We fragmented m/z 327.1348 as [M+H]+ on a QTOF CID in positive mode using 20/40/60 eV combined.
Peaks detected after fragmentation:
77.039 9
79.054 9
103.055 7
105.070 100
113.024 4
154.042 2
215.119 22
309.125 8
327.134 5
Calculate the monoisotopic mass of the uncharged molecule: 326.1267. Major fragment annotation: 309.125 C18H17N2O3+, 215.119 C13H15N2O+, 105.070 C8H9+, 79.054 C6H7+, 77.039 C6H5+. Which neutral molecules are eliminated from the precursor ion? H2O (water) to 309.125. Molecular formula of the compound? C18H18N2O4. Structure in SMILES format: Cc1ccc(Cn2cccc(NC(=O)C3CC3C(=O)O)c2=O)cc1.
